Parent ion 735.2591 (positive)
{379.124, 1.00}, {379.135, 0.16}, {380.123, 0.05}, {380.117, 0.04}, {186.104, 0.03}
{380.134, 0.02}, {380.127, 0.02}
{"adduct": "[2M+Na]+", "formula": "C17H19F3N2O3", "instrument": "Bruker timsTOF Pro 2", "collision_energy": "20 eV", "ccs": "256.2"}
